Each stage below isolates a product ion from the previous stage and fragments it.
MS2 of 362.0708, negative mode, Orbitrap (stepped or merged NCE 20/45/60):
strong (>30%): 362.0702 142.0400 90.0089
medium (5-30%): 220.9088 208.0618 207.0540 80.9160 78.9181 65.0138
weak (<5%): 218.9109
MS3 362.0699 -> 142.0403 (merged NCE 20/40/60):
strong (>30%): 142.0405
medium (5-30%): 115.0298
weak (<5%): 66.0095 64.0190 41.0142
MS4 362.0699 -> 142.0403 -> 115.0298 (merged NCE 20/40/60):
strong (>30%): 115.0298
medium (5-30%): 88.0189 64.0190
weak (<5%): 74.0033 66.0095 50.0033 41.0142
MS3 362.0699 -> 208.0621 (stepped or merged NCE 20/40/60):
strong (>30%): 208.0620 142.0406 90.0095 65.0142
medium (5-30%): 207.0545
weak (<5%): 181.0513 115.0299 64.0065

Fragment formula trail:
C18H12N5O2S- -(C7H6O2S)-> C11H6N5-
- Which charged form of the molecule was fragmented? [M-H]-
- Molecular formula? C18H13N5O2S
- Molecular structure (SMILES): Cc1ccccc1S(=O)(=O)Nc1nc2nc3ccccc3n2cc1C#N
